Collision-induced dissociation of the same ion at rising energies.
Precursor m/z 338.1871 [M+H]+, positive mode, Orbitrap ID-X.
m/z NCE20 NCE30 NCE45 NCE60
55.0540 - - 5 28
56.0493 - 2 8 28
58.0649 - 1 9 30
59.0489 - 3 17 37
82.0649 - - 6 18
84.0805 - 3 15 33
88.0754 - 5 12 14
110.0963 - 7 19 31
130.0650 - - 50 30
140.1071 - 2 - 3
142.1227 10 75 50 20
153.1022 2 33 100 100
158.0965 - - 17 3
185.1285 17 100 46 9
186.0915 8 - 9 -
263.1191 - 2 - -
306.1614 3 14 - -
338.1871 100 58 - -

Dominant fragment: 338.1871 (C17H25FN3O3+) at low energy, 153.1022 (C8H13N2O+) at high energy.
Question: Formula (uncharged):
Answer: C17H24FN3O3
Question: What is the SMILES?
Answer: O(C)CCN1CCC(NC(=O)C(=O)Nc2ccc(C)cc2F)CC1
